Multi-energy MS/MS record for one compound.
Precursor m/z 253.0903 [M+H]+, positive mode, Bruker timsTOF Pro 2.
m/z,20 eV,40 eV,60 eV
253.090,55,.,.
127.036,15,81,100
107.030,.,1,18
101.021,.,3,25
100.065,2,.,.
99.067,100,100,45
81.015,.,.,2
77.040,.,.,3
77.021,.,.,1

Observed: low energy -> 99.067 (C3H7N4+) base peak; high energy -> 127.036 (C7H5F2+) base peak.
{"fragments": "127.036 C7H5F2+, 99.067 C3H7N4+", "formula": "C11H10F2N4O", "smiles": "Cn1cnnc1NC(=O)Cc1ccc(F)cc1F"}
